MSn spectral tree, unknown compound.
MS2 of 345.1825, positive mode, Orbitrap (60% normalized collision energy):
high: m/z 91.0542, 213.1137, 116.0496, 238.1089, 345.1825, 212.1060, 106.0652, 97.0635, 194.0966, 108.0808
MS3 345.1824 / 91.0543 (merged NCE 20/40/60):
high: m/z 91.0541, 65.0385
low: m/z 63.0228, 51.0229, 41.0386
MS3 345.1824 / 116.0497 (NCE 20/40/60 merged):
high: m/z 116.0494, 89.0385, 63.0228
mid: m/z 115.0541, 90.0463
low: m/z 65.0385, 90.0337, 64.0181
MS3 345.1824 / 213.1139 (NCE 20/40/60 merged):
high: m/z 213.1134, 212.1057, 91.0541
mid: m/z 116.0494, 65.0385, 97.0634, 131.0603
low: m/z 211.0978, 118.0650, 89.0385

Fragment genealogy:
C20H21N6+, minus C13H14N6 gives C7H7+
Q: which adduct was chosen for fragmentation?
[M+H]+
Suggest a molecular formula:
C20H20N6
Molecular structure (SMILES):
Cc1ccc(Nc2nc(Nc3ccccc3C)c3cnn(C)c3n2)cc1
